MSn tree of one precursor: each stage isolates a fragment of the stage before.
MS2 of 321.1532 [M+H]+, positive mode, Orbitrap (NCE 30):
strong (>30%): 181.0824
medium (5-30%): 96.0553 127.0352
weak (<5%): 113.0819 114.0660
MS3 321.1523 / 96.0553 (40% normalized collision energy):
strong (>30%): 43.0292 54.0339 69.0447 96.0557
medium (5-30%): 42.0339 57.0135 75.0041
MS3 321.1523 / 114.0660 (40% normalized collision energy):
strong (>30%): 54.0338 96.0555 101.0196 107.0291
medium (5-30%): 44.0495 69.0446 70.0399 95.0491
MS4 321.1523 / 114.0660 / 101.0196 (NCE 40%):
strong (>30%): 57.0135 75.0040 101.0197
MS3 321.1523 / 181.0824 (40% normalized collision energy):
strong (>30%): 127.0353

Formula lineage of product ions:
C16H19F2N4O+, minus C12H13F2NO gives C4H6N3+
C16H19F2N4O+, minus C5H8N4O gives C11H11F2+
Write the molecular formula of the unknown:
C16H18F2N4O
Structure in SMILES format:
C(=O)(NC(C)c1ncn[nH]1)C1(c2ccc(F)cc2F)CCCC1
